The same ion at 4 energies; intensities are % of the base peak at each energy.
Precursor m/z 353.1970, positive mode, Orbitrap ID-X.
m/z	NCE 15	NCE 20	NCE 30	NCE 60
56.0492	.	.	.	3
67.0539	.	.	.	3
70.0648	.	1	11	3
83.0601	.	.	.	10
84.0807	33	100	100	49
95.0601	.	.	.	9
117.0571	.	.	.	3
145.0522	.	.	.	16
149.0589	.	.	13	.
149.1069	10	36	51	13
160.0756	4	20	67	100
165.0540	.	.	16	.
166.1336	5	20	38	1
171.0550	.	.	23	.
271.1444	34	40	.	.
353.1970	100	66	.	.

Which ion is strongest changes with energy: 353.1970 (C20H25N4O2+) at the low end, 160.0756 (C10H10NO+) at the high end.
{"adduct": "[M+H]+", "fragments": "271.1444 C16H19N2O2+, 171.0550 C10H7N2O+, 166.1336 C9H16N3+, 160.0756 C10H10NO+, 149.1069 C9H13N2+, 145.0522 C9H7NO+, 84.0807 C5H10N+, 70.0648 C4H8N+", "formula": "C20H24N4O2", "smiles": "COc1ccc2[nH]cc(CC(=O)N3CCCCC3c3ccnn3C)c2c1", "name": "2-(5-methoxy-1H-indol-3-yl)-1-[2-(1-methyl-1H-pyrazol-5-yl)piperidin-1-yl]ethan-1-one"}
